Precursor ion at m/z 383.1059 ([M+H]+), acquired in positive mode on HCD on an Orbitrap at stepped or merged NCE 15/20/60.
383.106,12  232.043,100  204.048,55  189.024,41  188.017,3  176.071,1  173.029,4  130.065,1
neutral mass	382.0987
formula	C20H18N2O4S
smiles	COc1cccc2c(SCC(=O)Nc3ccc4c(c3)OCCO4)nccc12
